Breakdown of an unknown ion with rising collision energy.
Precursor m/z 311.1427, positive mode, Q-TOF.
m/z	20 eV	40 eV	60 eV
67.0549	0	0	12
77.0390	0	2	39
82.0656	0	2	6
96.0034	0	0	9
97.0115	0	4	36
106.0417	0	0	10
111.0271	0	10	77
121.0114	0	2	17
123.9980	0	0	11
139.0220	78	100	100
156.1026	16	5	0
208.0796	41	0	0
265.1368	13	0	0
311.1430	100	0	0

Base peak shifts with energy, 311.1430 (C15H23N2O3S+) first, then 139.0220 (C7H7OS+) at the top of the ramp.
- Selected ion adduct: [M+H]+
- Which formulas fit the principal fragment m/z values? 265.1368 C14H21N2OS+; 208.0796 C11H14NOS+; 156.1026 C8H14NO2+; 139.0220 C7H7OS+; 123.9980 C6H4OS+; 121.0114 C7H5S+; 111.0271 C6H7S+; 106.0417 C7H6O+
- Candidate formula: C15H22N2O3S
- Resolved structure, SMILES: CCc1ccsc1C(=O)NC1CC(N(CC)CC(=O)O)C1
